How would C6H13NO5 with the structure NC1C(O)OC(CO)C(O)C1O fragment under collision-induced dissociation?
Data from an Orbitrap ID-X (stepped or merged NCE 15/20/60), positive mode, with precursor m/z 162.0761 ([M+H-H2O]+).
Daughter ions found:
strong (>30%): 44.0493 [C2H6N+] 72.0441 [C3H6NO+]
medium (5-30%): 96.0441 [C5H6NO+] 98.0598 [C5H8NO+] 126.0547 [C6H8NO2+] 144.0654 [C6H10NO3+] 162.0761 [C6H12NO4+]
weak (<5%): 42.0336 [C2H4N+] 56.0492 [C3H6N+] 60.0441 [C2H6NO+] 69.0331 [C4H5O+] 84.0441 [C4H6NO+] 85.0281 [C4H5O2+]
